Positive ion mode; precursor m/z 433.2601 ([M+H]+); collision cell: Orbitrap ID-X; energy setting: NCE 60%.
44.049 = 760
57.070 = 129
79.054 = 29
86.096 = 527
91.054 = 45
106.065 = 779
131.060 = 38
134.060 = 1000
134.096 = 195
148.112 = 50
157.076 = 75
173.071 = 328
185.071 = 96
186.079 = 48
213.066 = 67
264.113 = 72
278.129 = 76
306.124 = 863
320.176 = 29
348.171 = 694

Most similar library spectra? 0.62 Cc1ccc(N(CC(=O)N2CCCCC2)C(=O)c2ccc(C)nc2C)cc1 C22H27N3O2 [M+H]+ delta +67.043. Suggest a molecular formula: C26H32N4O2. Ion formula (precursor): C26H33N4O2+. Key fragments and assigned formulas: 348.171 C21H22N3O2+; 306.124 C18H16N3O2+; 134.060 C8H8NO+; 106.065 C7H8N+; 44.049 C2H6N+. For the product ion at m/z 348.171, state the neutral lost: C5H11N. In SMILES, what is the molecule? C(CCC)N1CC(c2nc3ccccc3n2CC(=O)N(c2ccccc2)C(C)C)CC1=O.
